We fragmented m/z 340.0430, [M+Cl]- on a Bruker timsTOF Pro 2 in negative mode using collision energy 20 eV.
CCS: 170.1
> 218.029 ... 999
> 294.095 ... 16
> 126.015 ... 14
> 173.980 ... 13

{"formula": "C12H16FNO5S", "precursor_ion": "C12H16ClFNO5S-", "fragments": "218.029 C8H9FNO3S-", "groups": "carboxylic acid; sulfonamide; benzene ring; aryl fluoride", "smiles": "CN(C)S(=O)(=O)c1ccc(OCCCC(=O)O)c(F)c1"}
